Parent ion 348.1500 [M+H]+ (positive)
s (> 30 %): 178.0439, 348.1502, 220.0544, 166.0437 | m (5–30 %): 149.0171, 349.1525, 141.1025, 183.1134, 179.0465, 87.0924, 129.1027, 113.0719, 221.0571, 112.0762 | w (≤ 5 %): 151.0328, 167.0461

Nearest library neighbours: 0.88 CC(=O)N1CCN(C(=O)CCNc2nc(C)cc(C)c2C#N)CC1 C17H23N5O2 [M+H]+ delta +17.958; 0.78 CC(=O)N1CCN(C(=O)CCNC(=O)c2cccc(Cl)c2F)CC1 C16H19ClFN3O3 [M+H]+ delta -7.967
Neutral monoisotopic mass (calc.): 347.1416
Molecular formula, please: C16H21N5O2S
What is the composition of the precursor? C16H22N5O2S+
Output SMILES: CC(=O)N1CCN(C(=O)CCNc2ncnc3scc(C)c23)CC1
Name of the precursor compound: 1-(4-acetylpiperazin-1-yl)-3-({5-methylthieno[2,3-d]pyrimidin-4-yl}amino)propan-1-one
Instrument: Bruker timsTOF Pro 2
Which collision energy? 20/40/60 eV combined
Collision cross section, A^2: 177.2
